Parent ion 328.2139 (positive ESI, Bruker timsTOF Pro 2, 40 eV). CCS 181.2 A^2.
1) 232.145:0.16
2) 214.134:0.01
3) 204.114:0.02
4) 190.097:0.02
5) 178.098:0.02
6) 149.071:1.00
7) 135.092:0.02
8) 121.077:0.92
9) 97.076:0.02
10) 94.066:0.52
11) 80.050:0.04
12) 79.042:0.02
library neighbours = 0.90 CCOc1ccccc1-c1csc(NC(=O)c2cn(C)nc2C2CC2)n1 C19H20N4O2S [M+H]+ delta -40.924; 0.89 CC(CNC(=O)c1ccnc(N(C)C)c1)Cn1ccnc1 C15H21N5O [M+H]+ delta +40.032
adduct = [M+H]+
neutral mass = 327.2059
formula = C18H25N5O
fragments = 232.145 C13H18N3O+; 149.071 C8H9N2O+; 121.077 C7H9N2+; 94.066 C6H8N+; 80.050 C5H6N+
smiles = Cc1cc(C)n(C2CCCN(C(=O)c3ccnc(N(C)C)c3)C2)n1
name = 4-[3-(3,5-dimethyl-1H-pyrazol-1-yl)piperidine-1-carbonyl]-N,N-dimethylpyridin-2-amine
